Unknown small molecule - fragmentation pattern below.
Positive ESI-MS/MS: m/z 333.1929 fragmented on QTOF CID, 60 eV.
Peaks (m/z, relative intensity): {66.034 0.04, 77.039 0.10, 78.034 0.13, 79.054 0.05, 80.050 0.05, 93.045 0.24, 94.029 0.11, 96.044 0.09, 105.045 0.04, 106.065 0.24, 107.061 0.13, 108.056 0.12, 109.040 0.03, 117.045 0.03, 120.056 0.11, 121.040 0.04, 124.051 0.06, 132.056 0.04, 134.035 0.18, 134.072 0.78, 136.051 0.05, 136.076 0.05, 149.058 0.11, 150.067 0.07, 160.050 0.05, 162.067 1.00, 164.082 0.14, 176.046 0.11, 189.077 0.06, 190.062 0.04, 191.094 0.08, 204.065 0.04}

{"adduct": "[M+H]+", "formula": "C17H24N4O3", "smiles": "O(CC)C(=O)c1c(C)nn2c(=O)cc(CN(C)C(C)C3CC3)[nH]c12"}
